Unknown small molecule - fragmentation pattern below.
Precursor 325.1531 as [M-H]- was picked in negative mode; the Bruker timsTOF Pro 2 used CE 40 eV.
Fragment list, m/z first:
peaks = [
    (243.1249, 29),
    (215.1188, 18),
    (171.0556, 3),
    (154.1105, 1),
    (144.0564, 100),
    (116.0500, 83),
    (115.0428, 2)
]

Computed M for [M-H]-: 325.1531 + 1.0073 = 326.1604
Candidates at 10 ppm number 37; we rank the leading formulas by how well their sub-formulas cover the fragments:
C15H18N8O +0.1 ppm, 100%
C17H21F3N2O -0.7 ppm, 100%
C12H19FN8O2 -3.4 ppm, 100%
C13H23N6O2P -5.0 ppm, 100%
C19H22N2O3 -8.2 ppm, 100%
C19H22N2O3 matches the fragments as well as C15H18N8O; still, the formula is C15H18N8O (+0.1 ppm, RDBE 11).
Fragments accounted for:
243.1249 C13H15N4O-, loss of C2H2N4
144.0564 C8H6N3-, loss of C7H11N5O
Fragment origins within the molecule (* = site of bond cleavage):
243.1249 *N(CC(C)C)C(=O)c1ccc(-n2ccnn2)cc1
144.0564 *c1ccc(-n2ccnn2)cc1
The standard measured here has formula C15H18N8O and structure n1nnc(CN(CC(C)C)C(=O)c2ccc(-n3ccnn3)cc2)[nH]1.
